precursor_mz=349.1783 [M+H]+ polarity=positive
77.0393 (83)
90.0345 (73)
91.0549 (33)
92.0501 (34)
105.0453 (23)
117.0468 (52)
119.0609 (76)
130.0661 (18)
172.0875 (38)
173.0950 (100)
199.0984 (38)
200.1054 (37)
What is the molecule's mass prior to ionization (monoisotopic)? 348.1699
Composition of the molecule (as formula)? C19H20N6O
Fragment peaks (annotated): 119.0609 C7H7N2+; 90.0345 C6H4N+; 77.0393 C6H5+
List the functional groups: amide; benzene ring; alkyne
Predicted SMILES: C#CCCC1(CCC(=O)Nc2cccc(-c3nc(C4CC4)n[nH]3)c2)N=N1
Which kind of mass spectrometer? Bruker timsTOF Pro 2
Collision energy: 60 eV
Collision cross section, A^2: 187.8
